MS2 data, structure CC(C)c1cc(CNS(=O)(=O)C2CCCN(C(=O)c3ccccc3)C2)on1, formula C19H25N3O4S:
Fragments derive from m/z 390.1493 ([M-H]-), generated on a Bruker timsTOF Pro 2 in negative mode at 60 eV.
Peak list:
Product m/z, INTENSITY
188.108, 1.00
120.045, 0.18
63.962, 0.16
95.025, 0.12
79.980, 0.09
137.071, 0.09
64.970, 0.08
77.039, 0.08
